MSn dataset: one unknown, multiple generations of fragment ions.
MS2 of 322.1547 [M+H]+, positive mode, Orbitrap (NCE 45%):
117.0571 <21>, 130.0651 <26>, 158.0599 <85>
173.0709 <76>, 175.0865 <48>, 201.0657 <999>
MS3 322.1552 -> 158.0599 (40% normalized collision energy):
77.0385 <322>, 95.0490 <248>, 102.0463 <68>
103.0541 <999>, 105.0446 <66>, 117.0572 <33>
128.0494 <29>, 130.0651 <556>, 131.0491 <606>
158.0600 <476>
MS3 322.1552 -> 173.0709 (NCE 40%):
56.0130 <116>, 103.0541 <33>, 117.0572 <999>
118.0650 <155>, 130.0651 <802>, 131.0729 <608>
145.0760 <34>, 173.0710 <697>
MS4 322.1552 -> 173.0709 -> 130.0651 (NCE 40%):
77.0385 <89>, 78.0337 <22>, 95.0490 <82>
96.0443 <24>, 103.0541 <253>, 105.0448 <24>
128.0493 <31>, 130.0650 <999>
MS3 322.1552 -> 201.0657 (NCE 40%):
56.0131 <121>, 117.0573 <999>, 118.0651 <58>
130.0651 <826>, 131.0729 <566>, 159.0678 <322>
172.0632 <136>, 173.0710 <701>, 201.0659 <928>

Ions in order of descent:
C19H20N3O2+ -(C9H12N2O)-> C10H8NO+
C19H20N3O2+ -(C9H11NO)-> C10H9N2O+ -(CHNO)-> C9H8N+
C19H20N3O2+ -(C8H11N)-> C11H9N2O2+
Q: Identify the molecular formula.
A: C19H19N3O2
Q: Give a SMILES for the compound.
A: O=C(NCCc1ccccc1)NCc1ccc(-c2ccco2)nc1
